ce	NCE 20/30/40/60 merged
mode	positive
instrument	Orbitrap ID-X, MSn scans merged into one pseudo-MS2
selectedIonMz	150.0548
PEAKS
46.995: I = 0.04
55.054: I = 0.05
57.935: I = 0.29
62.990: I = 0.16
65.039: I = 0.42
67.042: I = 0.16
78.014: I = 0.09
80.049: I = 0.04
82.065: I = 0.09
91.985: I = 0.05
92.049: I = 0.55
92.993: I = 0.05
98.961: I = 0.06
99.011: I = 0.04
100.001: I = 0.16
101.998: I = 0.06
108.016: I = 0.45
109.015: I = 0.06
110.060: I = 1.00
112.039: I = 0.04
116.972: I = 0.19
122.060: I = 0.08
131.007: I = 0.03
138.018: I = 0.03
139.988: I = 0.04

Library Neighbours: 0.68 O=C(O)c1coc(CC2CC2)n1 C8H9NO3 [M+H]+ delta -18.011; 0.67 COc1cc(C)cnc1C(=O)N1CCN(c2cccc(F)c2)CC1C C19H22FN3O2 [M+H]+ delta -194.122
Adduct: [M+H-H2O]+
Neutral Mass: 167.0582
Formula: C8H9NO3
Fragments: 122.060 C7H8NO+; 110.060 C6H8NO+; 99.011 C7HN+; 92.049 C6H6N+; 82.065 C5H8N+
Smiles: COc1cc(C)cnc1C(=O)O
